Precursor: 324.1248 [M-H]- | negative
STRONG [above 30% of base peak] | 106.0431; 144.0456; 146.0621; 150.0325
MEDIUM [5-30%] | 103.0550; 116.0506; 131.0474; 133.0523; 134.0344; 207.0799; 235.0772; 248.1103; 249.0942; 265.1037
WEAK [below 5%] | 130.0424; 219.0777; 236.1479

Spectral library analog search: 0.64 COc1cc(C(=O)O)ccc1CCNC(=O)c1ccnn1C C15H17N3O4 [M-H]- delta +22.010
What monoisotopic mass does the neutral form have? 325.1314
What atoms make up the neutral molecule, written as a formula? C19H19NO4
Which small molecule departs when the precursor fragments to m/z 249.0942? C2H5NO2
In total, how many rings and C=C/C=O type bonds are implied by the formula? 11
Which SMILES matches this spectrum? c1cc(CCNC(=O)C2Cc3ccccc32)c(OC)cc1C(=O)O
Instrument: Bruker timsTOF Pro 2
Energy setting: 40 eV
Collision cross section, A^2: 199.1
